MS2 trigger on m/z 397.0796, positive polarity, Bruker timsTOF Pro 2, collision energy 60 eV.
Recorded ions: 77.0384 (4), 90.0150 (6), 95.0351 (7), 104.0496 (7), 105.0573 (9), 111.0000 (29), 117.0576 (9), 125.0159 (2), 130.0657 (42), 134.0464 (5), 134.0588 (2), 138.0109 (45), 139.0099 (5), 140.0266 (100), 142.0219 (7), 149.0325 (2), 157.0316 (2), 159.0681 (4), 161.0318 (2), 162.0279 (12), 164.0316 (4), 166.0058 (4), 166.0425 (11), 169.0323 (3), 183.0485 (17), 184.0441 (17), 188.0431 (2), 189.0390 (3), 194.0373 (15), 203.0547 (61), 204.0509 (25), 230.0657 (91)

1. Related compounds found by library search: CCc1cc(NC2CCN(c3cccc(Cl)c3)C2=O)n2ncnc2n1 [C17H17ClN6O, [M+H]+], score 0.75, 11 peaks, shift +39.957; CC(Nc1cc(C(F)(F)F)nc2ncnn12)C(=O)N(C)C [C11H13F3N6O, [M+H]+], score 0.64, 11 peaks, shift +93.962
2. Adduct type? [M+H]+
3. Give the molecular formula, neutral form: C16H12ClF3N6O
4. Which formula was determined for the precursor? C16H13ClF3N6O+
5. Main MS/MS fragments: 230.0657 C8H7F3N5+; 140.0266 C7H7ClN+; 138.0109 C7H5ClN+; 130.0657 C9H8N+; 111.0000 C6H4Cl+
6. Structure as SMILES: Clc1ccc(N2CCC(Nc3cc(C(F)(F)F)nc4ncnn34)C2=O)cc1
